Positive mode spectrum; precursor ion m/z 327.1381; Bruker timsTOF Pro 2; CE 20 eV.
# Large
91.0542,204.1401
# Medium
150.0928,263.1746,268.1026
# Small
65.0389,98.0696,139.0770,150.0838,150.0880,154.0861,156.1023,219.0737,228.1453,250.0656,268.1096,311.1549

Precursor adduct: [M+H]+
What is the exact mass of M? 326.1300
Precursor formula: C15H23N2O4S+
Main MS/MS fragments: 268.1026 C13H18NO3S+; 150.0838 C5H14N2OS+; 91.0542 C7H7+
Looking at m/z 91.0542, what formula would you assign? C7H7+
Name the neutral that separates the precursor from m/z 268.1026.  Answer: C2H5NO
Motif-indicating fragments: 91.0542 = benzyl/tropylium
What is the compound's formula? C15H22N2O4S
What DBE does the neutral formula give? 6
Functional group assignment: amide; sulfonamide; benzene ring
Can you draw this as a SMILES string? NC(=O)CC(NS(=O)(=O)Cc1ccccc1)C1CCOCC1
Record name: 3-(oxan-4-yl)-3-(phenylmethanesulfonamido)propanamide
